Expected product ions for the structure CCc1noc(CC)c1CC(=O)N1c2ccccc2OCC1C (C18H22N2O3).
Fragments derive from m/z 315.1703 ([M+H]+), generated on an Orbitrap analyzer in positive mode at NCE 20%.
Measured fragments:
[
mz[315.171]=100 C18H23N2O3+
mz[138.091]=33 C8H12NO+
mz[166.086]=15 C9H12NO2+
mz[120.044]=6 C7H6NO+
mz[110.060]=4 C6H8NO+
mz[150.091]=3 C9H12NO+
mz[176.071]=2 C10H10NO2+
mz[186.092]=2
]
